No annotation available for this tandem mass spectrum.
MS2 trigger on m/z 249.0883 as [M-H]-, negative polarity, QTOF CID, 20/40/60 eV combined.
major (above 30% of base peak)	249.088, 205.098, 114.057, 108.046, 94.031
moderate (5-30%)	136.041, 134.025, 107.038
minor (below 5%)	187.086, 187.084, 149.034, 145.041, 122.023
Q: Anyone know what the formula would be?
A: C12H14N2O4
Q: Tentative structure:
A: O=C(O)C1CCCN1C(=O)Cn1ccccc1=O
Q: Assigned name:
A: (2R)-1-[2-(2-oxo-1,2-dihydropyridin-1-yl)acetyl]pyrrolidine-2-carboxylic acid
